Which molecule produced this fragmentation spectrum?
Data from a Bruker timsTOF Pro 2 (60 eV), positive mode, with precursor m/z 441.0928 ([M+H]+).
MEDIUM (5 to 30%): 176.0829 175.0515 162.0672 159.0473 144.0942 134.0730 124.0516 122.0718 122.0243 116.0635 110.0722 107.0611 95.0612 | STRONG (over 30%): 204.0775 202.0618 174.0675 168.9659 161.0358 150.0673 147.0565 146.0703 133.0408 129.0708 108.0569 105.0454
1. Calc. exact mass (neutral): 440.0848
2. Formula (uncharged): C21H21BrN4O2
3. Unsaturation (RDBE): 13
4. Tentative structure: c1c(-n2cc(C(=O)N3CCC(c4cccc(Br)c4)CC3)ccc2=O)cnn1C
